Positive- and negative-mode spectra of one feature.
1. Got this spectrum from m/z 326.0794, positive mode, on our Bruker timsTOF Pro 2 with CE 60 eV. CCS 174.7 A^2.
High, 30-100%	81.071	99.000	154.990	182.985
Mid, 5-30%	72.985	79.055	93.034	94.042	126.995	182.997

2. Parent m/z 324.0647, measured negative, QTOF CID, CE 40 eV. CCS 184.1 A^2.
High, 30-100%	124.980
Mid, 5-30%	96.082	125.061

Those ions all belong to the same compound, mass 325.0721 from 326.0794 as [M+H]+, 325.0720 from 324.0647 as [M-H]-.
What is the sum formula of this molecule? C15H16ClNO5
Determine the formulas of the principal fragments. from the [M-H]- precursor, 125.061 C7H9O2-; 124.980 C6H2ClO-; 96.082 C6H10N-
Please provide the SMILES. O=C(NC1CCC(C(=O)O)CC1)c1cc(Cl)c2c(c1)OCO2
Title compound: 4-(7-chloro-1,3-dioxaindane-5-amido)cyclohexane-1-carboxylic acid
